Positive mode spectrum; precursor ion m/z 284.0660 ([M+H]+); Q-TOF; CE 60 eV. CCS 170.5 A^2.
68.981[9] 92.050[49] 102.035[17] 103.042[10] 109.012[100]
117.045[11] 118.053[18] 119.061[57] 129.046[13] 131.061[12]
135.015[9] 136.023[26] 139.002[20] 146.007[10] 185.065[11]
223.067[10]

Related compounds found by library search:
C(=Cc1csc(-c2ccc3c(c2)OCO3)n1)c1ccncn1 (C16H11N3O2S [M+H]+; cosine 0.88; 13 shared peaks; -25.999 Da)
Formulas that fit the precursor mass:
C15H10FN3S (+2.7 ppm), C7H14FN5O2S2 (+5.0 ppm), C8H15Cl2N5O2 (-5.5 ppm), C17H8F3N (-7.6 ppm); 37 CHNOPSFCl formulas within 10 ppm
Neutral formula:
C15H10FN3S
Annotated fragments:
68.981 C3HS+
Structural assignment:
Fc1ccc(-c2nc(C=Cc3ccncn3)cs2)cc1
